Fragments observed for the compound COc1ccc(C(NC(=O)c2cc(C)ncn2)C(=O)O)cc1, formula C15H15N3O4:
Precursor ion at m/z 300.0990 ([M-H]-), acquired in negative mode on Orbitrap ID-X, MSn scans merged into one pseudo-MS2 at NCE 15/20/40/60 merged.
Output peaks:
BIG PEAKS (above 30% of base peak): m/z 212.0828 228.1140 120.0454 240.0778 118.0299
MID-SIZE PEAKS (5-30%): m/z 256.1091 93.0458 106.0412 93.0346 241.0855 213.0907 90.0349
SMALL PEAKS (below 5%): m/z 65.0145 210.0673 197.0594 41.9984 121.0296 260.1041 41.0144 144.0455
